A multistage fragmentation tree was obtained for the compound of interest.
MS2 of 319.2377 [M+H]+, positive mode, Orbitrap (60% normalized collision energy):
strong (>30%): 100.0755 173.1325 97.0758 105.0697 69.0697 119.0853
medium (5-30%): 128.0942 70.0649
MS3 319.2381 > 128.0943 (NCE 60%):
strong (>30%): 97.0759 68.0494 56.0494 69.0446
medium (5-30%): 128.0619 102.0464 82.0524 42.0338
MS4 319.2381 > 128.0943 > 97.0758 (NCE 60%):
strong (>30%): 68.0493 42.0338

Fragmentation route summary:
C19H31N2O2+ -(C13H19O)-> C6H12N2O+ -(CH3O)-> C5H9N2+
- What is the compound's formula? C19H30N2O2
- What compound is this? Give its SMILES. OCCN1CCN(CC(O)c2ccc(C3CCCC3)cc2)CC1
- Name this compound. 1-(4-cyclopentylphenyl)-2-[4-(2-hydroxyethyl)-1-piperazinyl]ethanol
